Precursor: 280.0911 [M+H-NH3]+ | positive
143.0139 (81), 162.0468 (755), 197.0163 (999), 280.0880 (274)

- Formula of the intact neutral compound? C15H18ClFN2O
- What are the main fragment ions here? 197.0163 C10H7ClFO+
- Predicted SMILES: NC1CCCN(C(=O)C2CC2c2c(F)cccc2Cl)C1
- Library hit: 1-[2-(2-chloro-6-fluorophenyl)cyclopropanecarbonyl]piperidin-3-amine
- MS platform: Bruker timsTOF Pro 2
- Which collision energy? 20 eV
- Collision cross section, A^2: 161.4
